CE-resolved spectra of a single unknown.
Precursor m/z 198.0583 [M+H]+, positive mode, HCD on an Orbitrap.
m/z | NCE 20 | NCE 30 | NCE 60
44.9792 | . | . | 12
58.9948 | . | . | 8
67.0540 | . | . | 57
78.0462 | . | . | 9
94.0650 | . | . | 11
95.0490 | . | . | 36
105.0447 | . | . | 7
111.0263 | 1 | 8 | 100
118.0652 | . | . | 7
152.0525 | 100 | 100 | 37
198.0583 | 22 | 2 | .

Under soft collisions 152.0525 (C8H10NS+) leads; under hard collisions 111.0263 (C6H7S+) leads.
- Product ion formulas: 152.0525 C8H10NS+, 111.0263 C6H7S+, 67.0540 C5H7+
- Molecular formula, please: C9H11NO2S
- Best-matching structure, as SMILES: Cc1nc2c(s1)CCCC2C(=O)O
